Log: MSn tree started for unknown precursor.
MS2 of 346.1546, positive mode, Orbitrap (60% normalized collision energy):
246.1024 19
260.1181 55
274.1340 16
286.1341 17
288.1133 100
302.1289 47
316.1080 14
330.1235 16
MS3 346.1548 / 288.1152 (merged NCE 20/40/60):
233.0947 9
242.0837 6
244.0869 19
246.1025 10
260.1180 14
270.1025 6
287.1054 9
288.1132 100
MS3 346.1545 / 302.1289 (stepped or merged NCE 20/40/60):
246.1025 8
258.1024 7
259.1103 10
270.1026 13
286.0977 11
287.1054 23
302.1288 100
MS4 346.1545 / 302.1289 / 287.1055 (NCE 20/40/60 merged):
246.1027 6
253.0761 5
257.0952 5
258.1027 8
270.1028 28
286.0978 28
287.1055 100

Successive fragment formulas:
C21H20N3O2+, minus C3H6O gives C18H14N3O+
C21H20N3O2+, minus C2H4O gives C19H16N3O+, minus CH3 gives C18H13N3O+
adduct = [M+H]+
formula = C21H19N3O2
smiles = CCc1c(-c2ccccc2)nc(N)c(C#N)c1-c1ccc(O)c(OC)c1
